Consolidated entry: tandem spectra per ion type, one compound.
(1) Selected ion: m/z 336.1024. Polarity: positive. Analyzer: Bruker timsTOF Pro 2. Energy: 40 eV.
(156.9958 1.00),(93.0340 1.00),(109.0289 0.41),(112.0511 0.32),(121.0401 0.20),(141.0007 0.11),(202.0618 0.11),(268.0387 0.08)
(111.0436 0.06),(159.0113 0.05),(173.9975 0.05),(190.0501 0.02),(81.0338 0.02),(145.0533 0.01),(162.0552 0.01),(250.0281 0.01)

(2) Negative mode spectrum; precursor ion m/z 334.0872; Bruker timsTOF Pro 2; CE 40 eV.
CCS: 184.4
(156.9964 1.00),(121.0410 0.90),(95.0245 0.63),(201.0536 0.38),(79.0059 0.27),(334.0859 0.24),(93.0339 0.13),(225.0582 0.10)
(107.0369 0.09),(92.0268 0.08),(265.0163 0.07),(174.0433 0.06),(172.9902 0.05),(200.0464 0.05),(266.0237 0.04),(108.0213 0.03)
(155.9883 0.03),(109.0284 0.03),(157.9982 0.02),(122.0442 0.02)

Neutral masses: 335.0951 from 336.1024 as [M+H]+; 335.0945 from 334.0872 as [M-H]-.
Formula	C15H17N3O4S
Fragments	from the [M-H]- precursor, 225.0582 C11H13O3S-, 156.9964 C6H5O3S-, 95.0245 C4H3N2O-, 93.0339 C6H5O-, 92.0268 C4H2N3-
Smiles	c1(NS(=O)(=O)c2ccc(OC3CCCC3)cc2)ccc(O)nn1
